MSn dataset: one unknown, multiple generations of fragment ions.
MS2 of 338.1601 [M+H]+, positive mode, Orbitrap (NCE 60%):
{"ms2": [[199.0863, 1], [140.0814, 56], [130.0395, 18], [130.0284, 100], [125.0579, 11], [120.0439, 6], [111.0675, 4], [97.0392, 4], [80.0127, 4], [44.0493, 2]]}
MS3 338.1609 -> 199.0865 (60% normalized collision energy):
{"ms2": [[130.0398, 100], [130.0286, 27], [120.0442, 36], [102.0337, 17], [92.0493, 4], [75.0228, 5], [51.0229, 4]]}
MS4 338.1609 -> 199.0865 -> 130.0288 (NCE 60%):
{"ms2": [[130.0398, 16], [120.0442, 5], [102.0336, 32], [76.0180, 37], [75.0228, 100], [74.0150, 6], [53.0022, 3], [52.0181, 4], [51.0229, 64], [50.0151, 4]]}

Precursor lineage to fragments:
C18H20N5O2+ -(C6H9N3O)-> C12H11N2O+ -(C4H7N)-> C8H4NO+
Formula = C18H19N5O2
Smiles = CN(C)c1ccc(OC2CCN(C(=O)c3cccc(C#N)c3)C2)nn1
